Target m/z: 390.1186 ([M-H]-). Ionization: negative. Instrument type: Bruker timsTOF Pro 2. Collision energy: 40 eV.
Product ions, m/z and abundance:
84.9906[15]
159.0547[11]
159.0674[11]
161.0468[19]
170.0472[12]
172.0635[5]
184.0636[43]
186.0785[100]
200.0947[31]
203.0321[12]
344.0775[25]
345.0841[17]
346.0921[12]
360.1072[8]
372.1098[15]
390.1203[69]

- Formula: C18H16F3N5O2
- Resolved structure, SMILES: Nc1ccc2c(N3CCOC(c4cccc(OC(F)(F)F)c4)C3)ncnc2n1
